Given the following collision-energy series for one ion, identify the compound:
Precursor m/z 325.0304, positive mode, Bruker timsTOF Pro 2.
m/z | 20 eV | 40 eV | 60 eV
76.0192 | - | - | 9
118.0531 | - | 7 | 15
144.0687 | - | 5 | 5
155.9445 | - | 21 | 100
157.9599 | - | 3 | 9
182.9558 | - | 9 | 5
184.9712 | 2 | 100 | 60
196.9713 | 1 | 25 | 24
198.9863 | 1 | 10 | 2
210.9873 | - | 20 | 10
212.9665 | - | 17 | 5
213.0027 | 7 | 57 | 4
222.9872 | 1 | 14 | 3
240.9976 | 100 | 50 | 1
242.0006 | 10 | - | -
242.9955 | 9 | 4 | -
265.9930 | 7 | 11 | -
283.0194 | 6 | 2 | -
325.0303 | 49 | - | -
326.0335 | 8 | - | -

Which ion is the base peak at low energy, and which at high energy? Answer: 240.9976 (C9H10BrN2O+) and 155.9445 (C5H3BrN+), respectively.
adduct	[M+H]+
fragments	265.9930 C10H9BrN3O+, 240.9976 C9H10BrN2O+, 222.9872 C9H8BrN2+, 213.0027 C8H10BrN2+, 212.9665 C7H6BrN2O+, 210.9873 C8H8BrN2+, 198.9863 C7H8BrN2+, 196.9713 C7H6BrN2+
formula	C12H13BrN4O2
smiles	Cc1nc(C2CN(c3ccc(Br)cn3)CCO2)no1
